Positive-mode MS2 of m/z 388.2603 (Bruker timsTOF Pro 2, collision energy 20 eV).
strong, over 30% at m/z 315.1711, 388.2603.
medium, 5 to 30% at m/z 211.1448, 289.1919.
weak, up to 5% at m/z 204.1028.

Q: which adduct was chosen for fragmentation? [M+H]+. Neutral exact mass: 387.2522. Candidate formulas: C22H33N3O3 (+2.1 ppm), C20H30FN7 (-4.3 ppm), C16H34N7O2P (+4.8 ppm); 30 CHNOPSFCl formulas within 10 ppm. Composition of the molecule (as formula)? C22H33N3O3. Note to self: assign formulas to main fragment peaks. 315.1711 C18H23N2O3+, 289.1919 C17H25N2O2+, 211.1448 C11H19N2O2+. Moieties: amide; methoxy; urea; benzene ring; piperidine. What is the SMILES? COc1cccc2c1CCN(C(=O)C1CCCN(C(=O)NCC(C)C)C1)CC2. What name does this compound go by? 3-(6-methoxy-2,3,4,5-tetrahydro-1H-3-benzazepine-3-carbonyl)-N-(2-methylpropyl)piperidine-1-carboxamide.
